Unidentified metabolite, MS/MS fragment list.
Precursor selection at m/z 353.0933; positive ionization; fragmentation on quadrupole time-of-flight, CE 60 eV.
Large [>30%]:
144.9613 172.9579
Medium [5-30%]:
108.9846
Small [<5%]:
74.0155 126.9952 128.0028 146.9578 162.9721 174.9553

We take [M+H]+, so the intact neutral weighs 353.0933 - 1.0073 = 352.0860 Da.
Only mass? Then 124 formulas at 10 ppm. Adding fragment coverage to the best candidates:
C10H15F2N6O4P -0.1 ppm, 98%
C13H21ClN2O5S +0.2 ppm, 99%
C12H21N2O6PS +0.7 ppm, 99%
C16H18Cl2N4O +0.7 ppm, 98%
C12H19ClFN4O3P -2.0 ppm, 99%
Coverage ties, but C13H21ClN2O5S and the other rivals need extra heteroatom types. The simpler C16H18Cl2N4O is right (+0.7 ppm; RDBE 9).
Annotated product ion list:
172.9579 C7H3Cl2O+, loss of C9H16N4
144.9613 C6H3Cl2+, loss of C10H16N4O
108.9846 C6H2Cl+, loss of C10H17ClN4O
Substructure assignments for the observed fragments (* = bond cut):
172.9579 *C(=O)c1ccc(Cl)cc1Cl
144.9613 *c1ccc(Cl)cc1Cl
Correct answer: CC(C)Cc1nnc2n1CCN(C(=O)c1ccc(Cl)cc1Cl)C2 with formula C16H18Cl2N4O
